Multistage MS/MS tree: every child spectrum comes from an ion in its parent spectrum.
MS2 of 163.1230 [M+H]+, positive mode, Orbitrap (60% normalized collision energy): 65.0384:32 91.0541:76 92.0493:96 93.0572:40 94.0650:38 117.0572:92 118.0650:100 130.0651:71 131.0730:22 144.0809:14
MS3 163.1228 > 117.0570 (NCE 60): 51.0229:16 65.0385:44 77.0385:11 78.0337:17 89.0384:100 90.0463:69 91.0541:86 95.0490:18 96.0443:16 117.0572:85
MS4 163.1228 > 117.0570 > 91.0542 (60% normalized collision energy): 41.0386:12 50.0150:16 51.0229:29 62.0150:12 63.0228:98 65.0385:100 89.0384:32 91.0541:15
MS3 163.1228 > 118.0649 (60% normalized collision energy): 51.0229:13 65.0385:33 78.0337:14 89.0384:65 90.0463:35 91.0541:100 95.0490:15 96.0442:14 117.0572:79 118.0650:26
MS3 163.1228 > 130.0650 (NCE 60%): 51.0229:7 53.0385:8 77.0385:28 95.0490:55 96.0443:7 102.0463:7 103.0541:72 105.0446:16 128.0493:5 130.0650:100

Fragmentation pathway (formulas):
C10H15N2+ -(C2H8N)-> C8H7N+ -(CN)-> C7H7+
C10H15N2+ -(C2H7N)-> C8H8N+
C10H15N2+ -(CH7N)-> C9H8N+
Q: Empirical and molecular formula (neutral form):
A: C10H14N2
Q: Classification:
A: Alkaloids and derivatives
Q: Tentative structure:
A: c1cncc(C2CCCCN2)c1
Q: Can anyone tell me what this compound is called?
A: 3-(piperidin-2-yl)pyridine
Q: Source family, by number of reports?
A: Solanaceae
